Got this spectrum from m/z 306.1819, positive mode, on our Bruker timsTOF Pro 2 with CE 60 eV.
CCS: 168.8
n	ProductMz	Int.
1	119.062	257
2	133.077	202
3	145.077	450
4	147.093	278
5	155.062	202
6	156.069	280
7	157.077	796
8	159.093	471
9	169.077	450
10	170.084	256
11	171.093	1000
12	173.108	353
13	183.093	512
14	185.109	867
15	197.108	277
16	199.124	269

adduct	[M+H]+
precursor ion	C16H24N3O3+
formula	C16H23N3O3
smiles	N1(C(=O)OC)CCC(c2nccc(C3CCOCC3)n2)CC1
